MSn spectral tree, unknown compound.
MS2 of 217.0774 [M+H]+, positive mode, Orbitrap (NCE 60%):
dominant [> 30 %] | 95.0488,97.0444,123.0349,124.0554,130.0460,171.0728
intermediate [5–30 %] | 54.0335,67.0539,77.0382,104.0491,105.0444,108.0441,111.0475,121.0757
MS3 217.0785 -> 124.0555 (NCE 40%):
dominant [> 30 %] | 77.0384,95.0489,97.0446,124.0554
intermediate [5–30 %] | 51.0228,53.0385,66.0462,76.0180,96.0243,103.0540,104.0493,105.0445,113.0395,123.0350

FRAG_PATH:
C9H11F2N2O2+ -(C2H4FNO2)-> C7H7FN+
1. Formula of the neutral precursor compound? C9H10F2N2O2
2. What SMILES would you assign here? O=C(O)Cn1nc(C(F)F)c2c1CCC2
